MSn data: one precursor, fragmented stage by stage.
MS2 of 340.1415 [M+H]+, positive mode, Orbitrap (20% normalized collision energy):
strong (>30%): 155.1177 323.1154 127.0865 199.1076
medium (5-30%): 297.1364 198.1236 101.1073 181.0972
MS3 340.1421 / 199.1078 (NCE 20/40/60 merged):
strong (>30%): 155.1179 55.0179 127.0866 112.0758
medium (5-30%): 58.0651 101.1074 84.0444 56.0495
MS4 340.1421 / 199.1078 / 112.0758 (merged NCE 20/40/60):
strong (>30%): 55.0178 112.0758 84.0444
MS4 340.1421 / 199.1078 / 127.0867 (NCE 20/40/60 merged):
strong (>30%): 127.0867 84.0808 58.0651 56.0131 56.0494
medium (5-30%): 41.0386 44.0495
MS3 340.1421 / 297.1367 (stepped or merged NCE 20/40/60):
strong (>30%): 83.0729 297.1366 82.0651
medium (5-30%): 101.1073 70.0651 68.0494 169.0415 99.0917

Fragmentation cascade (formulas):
C16H23ClN3O3+, minus C7H8ClN gives C9H15N2O3+, minus C3H5NO2 gives C6H10NO+
C16H23ClN3O3+, minus C7H8ClN gives C9H15N2O3+, minus C3H4O2 gives C6H11N2O+
C16H23ClN3O3+, minus CHNO gives C15H22ClN2O2+
Formula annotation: C16H22ClN3O3. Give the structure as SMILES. Cc1cc(Cl)ccc1OC(C)C(=O)N1CCCN(C(N)=O)CC1.
